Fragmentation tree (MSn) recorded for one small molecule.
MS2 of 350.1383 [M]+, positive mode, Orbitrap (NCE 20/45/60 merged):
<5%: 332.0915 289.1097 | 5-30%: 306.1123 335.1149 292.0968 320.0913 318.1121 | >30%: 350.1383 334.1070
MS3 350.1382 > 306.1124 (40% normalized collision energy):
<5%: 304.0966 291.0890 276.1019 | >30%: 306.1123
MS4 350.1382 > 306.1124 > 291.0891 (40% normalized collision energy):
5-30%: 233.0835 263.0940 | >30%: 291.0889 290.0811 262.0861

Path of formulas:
C21H20NO4+ -(C2H4O)-> C19H16NO3+ -(CH3)-> C18H13NO3+
Q: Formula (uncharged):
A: C21H20NO4+
Q: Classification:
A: Alkaloids and derivatives > Protoberberine alkaloids and derivatives
Q: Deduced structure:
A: COc1ccc2c(C)c3[n+](cc2c1OC)CCc1cc2c(cc1-3)OCO2
Q: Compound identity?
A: 13-Methylberberine
Q: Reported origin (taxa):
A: Corydalis solida
